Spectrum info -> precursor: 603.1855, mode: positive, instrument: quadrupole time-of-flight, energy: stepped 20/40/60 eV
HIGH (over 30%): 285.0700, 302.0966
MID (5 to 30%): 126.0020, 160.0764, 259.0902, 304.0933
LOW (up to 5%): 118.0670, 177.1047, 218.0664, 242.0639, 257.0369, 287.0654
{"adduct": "[2M+H]+", "formula": "C15H15N3O2S", "smiles": "Cc1nscc1C(=O)N1CCCc2cc(C(N)=O)ccc21"}
